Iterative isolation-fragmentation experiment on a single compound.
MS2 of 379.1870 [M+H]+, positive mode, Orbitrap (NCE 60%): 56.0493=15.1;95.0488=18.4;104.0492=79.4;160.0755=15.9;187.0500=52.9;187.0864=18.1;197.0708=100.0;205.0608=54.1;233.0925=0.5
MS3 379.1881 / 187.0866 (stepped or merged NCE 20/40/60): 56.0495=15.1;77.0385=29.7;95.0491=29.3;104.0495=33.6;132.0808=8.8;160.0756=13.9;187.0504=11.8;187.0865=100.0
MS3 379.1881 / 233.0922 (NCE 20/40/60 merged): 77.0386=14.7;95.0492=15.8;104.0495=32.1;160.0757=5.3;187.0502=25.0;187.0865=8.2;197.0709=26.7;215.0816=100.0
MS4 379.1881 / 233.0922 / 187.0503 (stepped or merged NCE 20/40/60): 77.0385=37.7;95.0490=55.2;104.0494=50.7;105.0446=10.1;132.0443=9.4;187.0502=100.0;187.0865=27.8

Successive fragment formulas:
C20H23N6O2+, minus C9H12N4O gives C11H11N2O+
Q: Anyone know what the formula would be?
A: C20H22N6O2
Q: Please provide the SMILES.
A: CCOc1cn(-c2ccccc2)nc1C(=O)N1CCN(c2ncccn2)CC1
